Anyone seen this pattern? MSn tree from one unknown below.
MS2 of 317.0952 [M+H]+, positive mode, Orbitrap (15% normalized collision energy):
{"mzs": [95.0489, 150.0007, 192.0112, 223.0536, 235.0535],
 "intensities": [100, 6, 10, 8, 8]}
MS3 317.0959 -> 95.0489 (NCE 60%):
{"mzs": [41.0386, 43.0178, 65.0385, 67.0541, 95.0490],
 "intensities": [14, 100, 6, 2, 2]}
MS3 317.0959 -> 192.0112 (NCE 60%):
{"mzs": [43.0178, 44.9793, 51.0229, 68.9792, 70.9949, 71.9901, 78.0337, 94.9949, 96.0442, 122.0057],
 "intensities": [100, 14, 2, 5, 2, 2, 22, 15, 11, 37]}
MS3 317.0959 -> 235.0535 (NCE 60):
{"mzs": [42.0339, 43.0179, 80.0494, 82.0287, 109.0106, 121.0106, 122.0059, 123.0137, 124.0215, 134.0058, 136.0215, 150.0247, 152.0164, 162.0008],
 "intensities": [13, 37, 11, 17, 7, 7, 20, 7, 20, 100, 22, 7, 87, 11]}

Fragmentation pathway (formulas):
C16H17N2O3S+ -(C10H10N2O2S)-> C6H7O+
C16H17N2O3S+ -(C7H11NO)-> C9H6NO2S+
C16H17N2O3S+ -(C5H6O)-> C11H11N2O2S+
Question: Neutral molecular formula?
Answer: C16H16N2O3S
Question: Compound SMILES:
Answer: c1(-c2noc(C)c2C(=O)N(C)Cc2ccc(C)o2)cccs1
